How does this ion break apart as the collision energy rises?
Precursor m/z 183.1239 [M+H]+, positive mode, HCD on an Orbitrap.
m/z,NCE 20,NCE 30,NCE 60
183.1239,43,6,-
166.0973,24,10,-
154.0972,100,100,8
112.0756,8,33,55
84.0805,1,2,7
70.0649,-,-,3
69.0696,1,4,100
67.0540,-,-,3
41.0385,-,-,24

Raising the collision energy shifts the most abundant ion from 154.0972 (C7H12N3O+) to 69.0696 (C5H9+).
- Which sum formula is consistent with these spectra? C8H14N4O
- What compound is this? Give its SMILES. NCc1nnc(N2CCCCC2)o1
